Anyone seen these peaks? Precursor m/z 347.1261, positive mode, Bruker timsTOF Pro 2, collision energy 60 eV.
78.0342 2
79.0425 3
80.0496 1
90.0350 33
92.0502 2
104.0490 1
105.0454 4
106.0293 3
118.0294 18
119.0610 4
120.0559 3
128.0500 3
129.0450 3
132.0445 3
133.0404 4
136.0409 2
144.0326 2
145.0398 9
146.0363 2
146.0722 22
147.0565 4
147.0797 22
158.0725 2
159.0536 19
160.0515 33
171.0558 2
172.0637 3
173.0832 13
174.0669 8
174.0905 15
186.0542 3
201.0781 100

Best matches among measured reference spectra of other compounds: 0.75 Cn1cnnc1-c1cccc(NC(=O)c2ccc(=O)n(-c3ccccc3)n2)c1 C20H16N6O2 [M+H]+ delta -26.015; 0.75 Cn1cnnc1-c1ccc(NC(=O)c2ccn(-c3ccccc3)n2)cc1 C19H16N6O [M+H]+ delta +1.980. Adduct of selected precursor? [M+H]+. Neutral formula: C18H14N6O2. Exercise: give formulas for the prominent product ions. 201.0781 C10H9N4O+, 173.0832 C9H9N4+, 160.0515 C8H6N3O+, 146.0722 C8H8N3+, 145.0398 C8H5N2O+, 119.0610 C7H7N2+, 118.0294 C7H4NO+, 90.0350 C6H4N+. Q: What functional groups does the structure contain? amide; benzene ring; pyridine. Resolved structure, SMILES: Cn1cnnc1-c1cccc(NC(=O)c2cc(-c3cccnc3)on2)c1.
